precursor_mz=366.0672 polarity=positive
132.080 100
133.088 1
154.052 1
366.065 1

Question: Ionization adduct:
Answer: [M+H]+
Question: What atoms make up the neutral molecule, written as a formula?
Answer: C16H16ClN3O3S
Question: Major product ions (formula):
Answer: 132.080 C9H10N+
Question: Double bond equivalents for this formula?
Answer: 10
Question: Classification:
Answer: Benzene and substituted derivatives / Benzenesulfonamides
Question: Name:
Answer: Indapamide
Question: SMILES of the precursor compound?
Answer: CC1Cc2ccccc2N1NC(=O)c1ccc(Cl)c(S(N)(=O)=O)c1
Question: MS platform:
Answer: Orbitrap ID-X
Question: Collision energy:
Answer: NCE 15
